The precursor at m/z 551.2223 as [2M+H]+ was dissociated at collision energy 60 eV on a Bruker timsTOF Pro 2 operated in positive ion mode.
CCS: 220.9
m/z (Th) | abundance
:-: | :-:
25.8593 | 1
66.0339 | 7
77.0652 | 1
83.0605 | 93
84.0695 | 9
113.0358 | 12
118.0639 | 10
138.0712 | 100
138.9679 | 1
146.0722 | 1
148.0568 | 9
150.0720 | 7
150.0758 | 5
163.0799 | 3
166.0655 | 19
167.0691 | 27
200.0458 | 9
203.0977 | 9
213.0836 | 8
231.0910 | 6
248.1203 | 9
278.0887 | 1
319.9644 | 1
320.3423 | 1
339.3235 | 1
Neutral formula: C14H14FN3O2. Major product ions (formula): 138.0712 C8H9FN+; 118.0639 C8H8N+; 83.0605 C4H7N2+. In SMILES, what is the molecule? N#CCCC1NC(=O)C(Cc2cccc(F)c2)NC1=O.
